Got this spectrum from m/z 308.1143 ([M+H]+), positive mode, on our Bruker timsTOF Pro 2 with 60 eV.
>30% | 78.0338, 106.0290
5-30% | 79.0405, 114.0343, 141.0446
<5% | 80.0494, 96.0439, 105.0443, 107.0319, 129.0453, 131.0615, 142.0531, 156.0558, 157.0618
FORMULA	C16H13N5O2
SMILES	NC(=O)c1ccn(-c2ccc(NC(=O)c3ccncc3)cc2)n1
